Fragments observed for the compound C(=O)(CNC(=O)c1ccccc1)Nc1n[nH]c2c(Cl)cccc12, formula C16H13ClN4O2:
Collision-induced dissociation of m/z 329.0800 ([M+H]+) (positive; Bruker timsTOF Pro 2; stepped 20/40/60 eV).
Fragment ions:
    (77.039,316)
    (105.034,1000)
    (133.064,165)
    (134.061,179)
    (162.055,176)
    (168.033,877)
Ion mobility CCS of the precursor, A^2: 176.8
